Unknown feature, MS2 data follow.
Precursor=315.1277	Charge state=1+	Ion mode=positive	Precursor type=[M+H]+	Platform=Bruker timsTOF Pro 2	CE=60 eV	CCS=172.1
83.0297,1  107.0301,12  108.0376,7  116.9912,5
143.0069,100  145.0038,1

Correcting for [M+H]+, the parent compound comes out at 315.1277 - 1.0073 = 314.1204 Da.
My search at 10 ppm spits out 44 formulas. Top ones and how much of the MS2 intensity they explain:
C15H20ClFN2O2 +2.2 ppm, 99%
C14H20FN2O3P +2.8 ppm, 99%
C13H16F2N4O3 +4.4 ppm, 95%
Spectrum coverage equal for C15H20ClFN2O2 and C14H20FN2O3P. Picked C15H20ClFN2O2, +2.2 ppm, RDBE 6.
Interpreting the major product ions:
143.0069 C7H5ClF+, loss of C8H16N2O2
108.0376 C7H5F+, loss of C8H16ClN2O2
107.0301 C7H4F+, loss of C8H17ClN2O2
Structural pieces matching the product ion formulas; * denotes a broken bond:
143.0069 *Cc1ccc(F)c(Cl)c1
108.0376 *Cc1ccc(F)c(*)c1
107.0301 *Cc1ccc(F)c(*)c1
ID: CNC(=O)C1(COC)CCCN1Cc1ccc(F)c(Cl)c1  FORMULA: C15H20ClFN2O2
